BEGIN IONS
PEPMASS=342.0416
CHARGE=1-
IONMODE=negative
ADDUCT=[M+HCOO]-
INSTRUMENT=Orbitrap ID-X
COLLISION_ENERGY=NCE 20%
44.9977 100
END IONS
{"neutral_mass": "297.0436", "candidate_formulas": "C13H13Cl2N3O (-0.6 ppm), C10H16ClNO5S (-1.3 ppm), C7H10F2N5O4P (-1.5 ppm); 28 CHNOPSFCl formulas within 5 ppm", "formula": "C13H13Cl2N3O", "precursor_ion": "C14H14Cl2N3O3-", "smiles": "c1cc(-n2cc(CC3(O)CCC3)nn2)cc(Cl)c1Cl"}
